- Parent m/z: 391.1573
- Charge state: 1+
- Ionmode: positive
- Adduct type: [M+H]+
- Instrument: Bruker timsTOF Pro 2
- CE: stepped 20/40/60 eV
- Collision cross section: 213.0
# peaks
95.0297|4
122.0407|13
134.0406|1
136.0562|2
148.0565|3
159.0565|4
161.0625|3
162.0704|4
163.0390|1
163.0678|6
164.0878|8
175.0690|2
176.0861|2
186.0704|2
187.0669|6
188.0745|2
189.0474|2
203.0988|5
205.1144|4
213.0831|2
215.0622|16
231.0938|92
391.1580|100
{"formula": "C22H19FN4O2", "smiles": "CC(C)c1c(C(=O)Nc2ccc(-c3cnco3)cc2)cnn1-c1ccc(F)cc1"}
